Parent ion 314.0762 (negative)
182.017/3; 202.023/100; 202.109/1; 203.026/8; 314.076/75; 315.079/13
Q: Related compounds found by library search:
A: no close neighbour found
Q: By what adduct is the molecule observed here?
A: [M-H]-
Q: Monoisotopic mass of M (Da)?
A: 315.0831
Q: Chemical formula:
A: C13H12F3N3O3
Q: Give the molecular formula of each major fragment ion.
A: 202.023 C7H3F3N3O-
Q: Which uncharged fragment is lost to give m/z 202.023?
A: C6H8O2
Q: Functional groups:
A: pyridine, trifluoromethyl
Q: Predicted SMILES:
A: O=c1[nH]c(C(F)(F)F)ccc1-c1noc(CC2CCOC2)n1
Q: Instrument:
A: Bruker timsTOF Pro 2
Q: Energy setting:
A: 20 eV
Q: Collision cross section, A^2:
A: 168.3
